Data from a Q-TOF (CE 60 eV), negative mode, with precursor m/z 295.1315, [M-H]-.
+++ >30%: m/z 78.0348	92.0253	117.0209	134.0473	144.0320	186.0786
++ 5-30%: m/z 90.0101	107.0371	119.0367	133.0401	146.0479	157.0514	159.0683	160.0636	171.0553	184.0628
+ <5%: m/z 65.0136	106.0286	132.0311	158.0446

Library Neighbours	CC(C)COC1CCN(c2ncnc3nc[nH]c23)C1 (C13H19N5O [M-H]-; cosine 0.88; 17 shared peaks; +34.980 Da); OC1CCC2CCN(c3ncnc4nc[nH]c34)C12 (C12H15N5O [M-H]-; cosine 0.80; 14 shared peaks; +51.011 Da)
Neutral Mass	296.1386
Candidate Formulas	C15H16N6O (+0.7 ppm), C7H17F5N6O (+1.3 ppm), C9H18F2N6O3 (-7.0 ppm); 30 CHNOPSFCl formulas within 10 ppm
Formula	C15H16N6O
Fragments	186.0786 C9H8N5-, 184.0628 C9H6N5-, 146.0479 C6H4N5-, 144.0320 C6H2N5-, 134.0473 C5H4N5-, 119.0367 C5H3N4-, 117.0209 C5HN4-, 78.0348 C5H4N-
Diagnostic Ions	134.0473 = deprotonated adenine
Rdbe	11
Smiles	c1cc(COC2CCN(c3ncnc4nc[nH]c34)C2)ccn1
